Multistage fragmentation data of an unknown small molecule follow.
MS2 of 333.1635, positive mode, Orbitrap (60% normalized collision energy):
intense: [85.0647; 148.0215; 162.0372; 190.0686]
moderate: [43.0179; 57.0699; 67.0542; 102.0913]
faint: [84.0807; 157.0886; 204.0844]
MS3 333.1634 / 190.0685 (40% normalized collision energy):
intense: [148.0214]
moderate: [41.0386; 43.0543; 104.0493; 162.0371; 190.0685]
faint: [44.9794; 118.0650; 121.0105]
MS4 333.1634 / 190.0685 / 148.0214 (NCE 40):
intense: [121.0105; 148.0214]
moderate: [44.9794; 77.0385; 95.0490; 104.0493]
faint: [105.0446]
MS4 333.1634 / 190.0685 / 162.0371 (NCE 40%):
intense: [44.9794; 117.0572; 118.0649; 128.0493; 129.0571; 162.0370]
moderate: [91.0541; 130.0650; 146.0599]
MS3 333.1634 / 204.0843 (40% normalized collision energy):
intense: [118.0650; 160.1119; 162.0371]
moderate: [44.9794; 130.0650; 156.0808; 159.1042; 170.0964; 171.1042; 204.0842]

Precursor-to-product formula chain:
C18H25N2O2S+, minus C7H13NO2 gives C11H12NS+, minus C3H6 gives C8H6NS+
C18H25N2O2S+, minus C7H13NO2 gives C11H12NS+, minus C2H4 gives C9H8NS+
C18H25N2O2S+, minus C6H11NO2 gives C12H14NS+
1. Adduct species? [M+H]+
2. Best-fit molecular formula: C18H24N2O2S
3. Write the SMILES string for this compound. CCCn1cc(SCC(=O)NCC2CCCO2)c2ccccc21
